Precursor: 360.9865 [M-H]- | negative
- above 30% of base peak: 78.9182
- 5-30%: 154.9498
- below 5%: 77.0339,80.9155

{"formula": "C12H15BrN2O4S", "precursor_ion": "C12H14BrN2O4S-", "rdbe": "6", "smiles": "C1CN(S(=O)(=O)c2ccc(C(=O)O)cc2Br)CCN1C", "instrument": "Bruker timsTOF Pro 2", "collision_energy": "60 eV", "ccs": "185.4"}
